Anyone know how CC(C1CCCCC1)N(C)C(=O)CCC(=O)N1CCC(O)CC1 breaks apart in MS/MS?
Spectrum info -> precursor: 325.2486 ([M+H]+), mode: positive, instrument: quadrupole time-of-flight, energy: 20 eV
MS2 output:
114.0555,54
184.0975,308
224.1653,999
325.2492,84
Collision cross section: 187.8
